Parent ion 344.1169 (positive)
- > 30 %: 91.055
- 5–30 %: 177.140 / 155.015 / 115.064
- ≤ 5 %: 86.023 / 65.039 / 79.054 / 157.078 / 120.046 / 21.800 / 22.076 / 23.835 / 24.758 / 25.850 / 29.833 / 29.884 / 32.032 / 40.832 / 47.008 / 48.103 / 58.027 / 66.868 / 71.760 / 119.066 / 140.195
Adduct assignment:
[M+H]+
Uncharged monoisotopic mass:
343.1090
Molecular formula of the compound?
C15H21NO6S
Precursor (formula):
C15H22NO6S+
SMILES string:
CCOC(=O)C(C(=O)OCC)N(C)S(=O)(=O)c1ccc(C)cc1
MS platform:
Bruker timsTOF Pro 2
Collision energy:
40 eV
Collision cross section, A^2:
183.7
